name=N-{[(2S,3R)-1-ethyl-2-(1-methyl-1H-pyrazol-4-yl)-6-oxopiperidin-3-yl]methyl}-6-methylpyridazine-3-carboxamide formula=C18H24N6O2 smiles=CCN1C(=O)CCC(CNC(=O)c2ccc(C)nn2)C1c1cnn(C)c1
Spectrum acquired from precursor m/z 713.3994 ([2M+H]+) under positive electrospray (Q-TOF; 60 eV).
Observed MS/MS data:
{"peaks": {"220.144": [1.00, "C12H18N3O+"], "208.145": [0.40, "C11H18N3O+"], "150.066": [0.28, "C7H8N3O+"], "149.108": [0.17, "C9H13N2+"], "133.076": [0.85, "C8H9N2+"]}}
